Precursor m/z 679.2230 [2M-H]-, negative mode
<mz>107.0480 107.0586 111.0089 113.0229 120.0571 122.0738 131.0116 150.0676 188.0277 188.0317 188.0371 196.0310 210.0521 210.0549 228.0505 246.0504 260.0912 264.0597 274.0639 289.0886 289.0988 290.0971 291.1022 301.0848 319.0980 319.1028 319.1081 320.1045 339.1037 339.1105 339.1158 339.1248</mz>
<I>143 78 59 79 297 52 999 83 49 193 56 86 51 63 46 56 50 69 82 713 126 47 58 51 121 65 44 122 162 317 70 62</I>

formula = C15H15F3N4O2
rdbe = 9
groups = amide; benzene ring; aryl fluoride
smiles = CN(CC1OCCC1c1ncn[nH]1)C(=O)c1cc(F)c(F)cc1F
instrument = Bruker timsTOF Pro 2
collision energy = 60 eV
ccs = 239.2
